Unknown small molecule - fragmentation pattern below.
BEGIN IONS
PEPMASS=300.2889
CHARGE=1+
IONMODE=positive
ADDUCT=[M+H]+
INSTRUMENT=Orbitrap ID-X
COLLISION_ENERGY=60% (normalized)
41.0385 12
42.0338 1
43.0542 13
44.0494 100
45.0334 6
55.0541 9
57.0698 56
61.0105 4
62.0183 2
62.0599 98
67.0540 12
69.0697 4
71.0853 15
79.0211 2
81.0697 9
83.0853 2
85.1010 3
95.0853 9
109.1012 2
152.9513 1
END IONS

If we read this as [M+H]+, the neutral should be 300.2889 - 1.0073 = 299.2816 Da.
Single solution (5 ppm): C18H37NO2, -2.7 ppm, RDBE 1.
Identify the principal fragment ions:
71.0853 C5H11+, loss of C13H27NO2
67.0540 C5H7+, loss of C13H31NO2
62.0599 C2H8NO+, loss of C16H30O
57.0698 C4H9+, loss of C14H29NO2; butyl cation
44.0494 C2H6N+, loss of C16H32O2
43.0542 C3H7+, loss of C15H31NO2
41.0385 C3H5+, loss of C15H33NO2
For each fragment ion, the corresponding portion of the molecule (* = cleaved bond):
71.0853 *CCCCC
62.0599 *NCCO
57.0698 *CCCC
Biosynthetic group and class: Fatty acids > Fatty amides
The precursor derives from Palmitoylethanolamide (C18H37NO2), SMILES CCCCCCCCCCCCCCCC(=O)NCCO.
